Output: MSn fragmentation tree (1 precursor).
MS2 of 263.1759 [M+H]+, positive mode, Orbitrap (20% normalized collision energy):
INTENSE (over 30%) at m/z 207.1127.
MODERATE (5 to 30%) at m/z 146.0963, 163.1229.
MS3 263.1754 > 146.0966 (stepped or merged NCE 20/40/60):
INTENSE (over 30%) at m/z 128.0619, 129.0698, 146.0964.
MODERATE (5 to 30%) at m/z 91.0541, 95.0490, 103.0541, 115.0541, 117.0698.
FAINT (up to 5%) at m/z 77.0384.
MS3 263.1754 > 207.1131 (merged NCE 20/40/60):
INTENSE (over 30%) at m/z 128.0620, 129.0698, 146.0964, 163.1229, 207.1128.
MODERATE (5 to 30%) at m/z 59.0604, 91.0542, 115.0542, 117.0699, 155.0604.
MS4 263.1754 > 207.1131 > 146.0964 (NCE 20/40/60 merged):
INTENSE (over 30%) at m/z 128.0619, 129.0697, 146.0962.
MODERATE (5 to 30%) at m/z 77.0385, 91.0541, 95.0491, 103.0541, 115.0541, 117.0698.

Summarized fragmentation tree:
C15H23N2O2+ -(C5H11NO2)-> C10H12N+
C15H23N2O2+ -(C4H8)-> C11H15N2O2+ -(CH3NO2)-> C10H12N+
Identify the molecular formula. C15H22N2O2
Candidate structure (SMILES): CC(C)(C)OC(=O)NC1CNCC1c1ccccc1
